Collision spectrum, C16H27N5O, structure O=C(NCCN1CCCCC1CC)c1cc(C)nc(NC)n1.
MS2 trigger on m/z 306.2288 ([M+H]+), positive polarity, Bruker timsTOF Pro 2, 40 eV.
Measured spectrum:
81.0453 (3, C4H5N2+), 95.0609 (14, C5H7N2+), 114.1284 (3, C7H16N+), 122.0717 (66, C6H8N3+), 126.1281 (2, C8H16N+), 140.1438 (7, C9H18N+), 149.0826 (42, C7H9N4+), 150.0802 (4), 193.1086 (100, C9H13N4O+)
CCS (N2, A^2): 180.2
